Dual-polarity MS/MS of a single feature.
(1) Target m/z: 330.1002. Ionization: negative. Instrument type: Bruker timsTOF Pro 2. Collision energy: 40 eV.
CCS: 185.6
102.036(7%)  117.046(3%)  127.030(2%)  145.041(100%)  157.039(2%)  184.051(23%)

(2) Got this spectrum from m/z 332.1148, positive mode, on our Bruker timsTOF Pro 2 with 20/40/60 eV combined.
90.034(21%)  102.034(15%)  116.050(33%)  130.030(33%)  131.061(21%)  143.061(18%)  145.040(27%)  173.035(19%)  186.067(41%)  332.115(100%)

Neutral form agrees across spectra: 331.1075 from 330.1002 as [M-H]-; 331.1075 from 332.1148 as [M+H]+.
{"formula": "C18H13N5O2", "fragments": "from the [M+H]+ precursor, 186.067 C10H8N3O+; 145.040 C8H5N2O+; 131.061 C8H7N2+; 130.030 C8H4NO+; 90.034 C6H4N+", "smiles": "O=C(Nc1cccc(-c2cn[nH]c2)c1)c1n[nH]c(=O)c2ccccc12"}
